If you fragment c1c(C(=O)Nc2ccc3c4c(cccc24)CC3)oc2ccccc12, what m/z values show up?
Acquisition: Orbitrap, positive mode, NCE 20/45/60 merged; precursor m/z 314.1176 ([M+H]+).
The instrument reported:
mz = { 314.117,145.028,168.081,89.038,171.080,271.112,141.070,119.049,243.117,296.107,196.075,91.054,173.038 };
i = { 1000,899,393,170,93,63,60,55,53,44,39,39,29 };
ann = ["C21H16NO2+","C9H5O2+","C12H10N+","C7H5+","","","C11H9+","C8H7O+","","C21H14NO+","C13H10NO+","C7H7+",""]
